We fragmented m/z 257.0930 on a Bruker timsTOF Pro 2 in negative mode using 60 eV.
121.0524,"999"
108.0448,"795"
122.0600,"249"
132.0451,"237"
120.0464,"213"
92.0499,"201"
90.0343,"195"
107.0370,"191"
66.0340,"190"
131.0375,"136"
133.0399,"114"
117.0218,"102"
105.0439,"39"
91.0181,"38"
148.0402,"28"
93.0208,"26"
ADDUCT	[M-H]-
NEUTRAL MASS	258.1004
CANDIDATE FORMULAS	C14H14N2O3 (-0.6 ppm), C9H15ClN6O (+2.7 ppm), C7H19FN4OS2 (+7.1 ppm), C7H19N2O6P (+8.5 ppm), C8H16F2N2O5 (-9.5 ppm); 24 CHNOPSFCl formulas within 10 ppm
FORMULA	C14H14N2O3
SMILES	c1cc(O)cc(C)c1NC(=O)c1ccc(C)[nH]c1=O
